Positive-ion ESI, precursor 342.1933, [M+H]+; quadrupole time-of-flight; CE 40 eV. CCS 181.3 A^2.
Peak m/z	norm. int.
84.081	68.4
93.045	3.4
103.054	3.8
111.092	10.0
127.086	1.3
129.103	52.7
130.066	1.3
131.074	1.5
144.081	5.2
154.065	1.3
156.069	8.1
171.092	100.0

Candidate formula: C18H23N5O2
Suggested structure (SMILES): CC(NC(=O)NC1C(=O)NCCC1C)c1ccccc1-n1cccn1
